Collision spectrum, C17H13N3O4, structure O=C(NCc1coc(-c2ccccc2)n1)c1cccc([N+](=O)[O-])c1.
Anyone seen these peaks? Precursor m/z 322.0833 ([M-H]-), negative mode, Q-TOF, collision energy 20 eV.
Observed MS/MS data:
322.0838 (int. 1.000)
295.0726 (int. 0.060)
281.0570 (int. 0.031)
278.0928 (int. 0.028)
275.0819 (int. 0.048)
199.0516 (int. 0.410)
177.0300 (int. 0.063)
171.0558 (int. 0.061)
166.0143 (int. 0.046)
164.0348 (int. 0.025)
122.0249 (int. 0.161)
121.0300 (int. 0.119)
120.0455 (int. 0.039)
92.0272 (int. 0.027)
Ion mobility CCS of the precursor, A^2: 181.1
